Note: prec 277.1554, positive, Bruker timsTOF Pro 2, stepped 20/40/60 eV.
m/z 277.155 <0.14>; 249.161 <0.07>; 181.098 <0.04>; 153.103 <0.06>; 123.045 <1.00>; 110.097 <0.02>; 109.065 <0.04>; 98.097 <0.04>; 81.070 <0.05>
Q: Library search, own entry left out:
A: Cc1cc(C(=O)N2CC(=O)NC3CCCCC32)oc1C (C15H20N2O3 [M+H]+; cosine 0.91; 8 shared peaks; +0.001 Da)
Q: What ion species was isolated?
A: [M+H]+
Q: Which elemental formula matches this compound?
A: C15H20N2O3
Q: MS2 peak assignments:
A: 249.161 C14H21N2O2+; 153.103 C8H13N2O+; 123.045 C7H7O2+
Q: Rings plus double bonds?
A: 7
Q: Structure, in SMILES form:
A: Cc1cc(C)c(C(=O)N2CC(=O)NC3CCCCC32)o1
